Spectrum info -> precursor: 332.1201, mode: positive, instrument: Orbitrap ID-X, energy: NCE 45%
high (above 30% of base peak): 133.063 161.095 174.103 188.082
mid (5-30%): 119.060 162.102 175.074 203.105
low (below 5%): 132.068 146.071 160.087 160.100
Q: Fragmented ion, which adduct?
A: [M+H]+
Q: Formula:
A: C17H15F2N3O2
Q: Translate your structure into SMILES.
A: CCn1c(NC(=O)COc2ccc(F)cc2F)nc2ccccc21
